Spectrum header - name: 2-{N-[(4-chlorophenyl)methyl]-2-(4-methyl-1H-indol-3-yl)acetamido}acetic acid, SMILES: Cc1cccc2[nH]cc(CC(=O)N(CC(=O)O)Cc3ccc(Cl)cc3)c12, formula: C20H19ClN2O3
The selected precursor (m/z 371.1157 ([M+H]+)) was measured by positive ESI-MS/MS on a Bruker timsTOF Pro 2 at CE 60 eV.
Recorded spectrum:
{"mz_array": [89.0385,91.0545,98.9998,115.0544,117.0700,125.0156,129.0571,142.0652,143.0733,144.0810,156.0807,217.0888,218.0967,232.1125],
 "intensity_array": [96,33,36,52,25,554,25,40,115,999,49,37,41,51]}
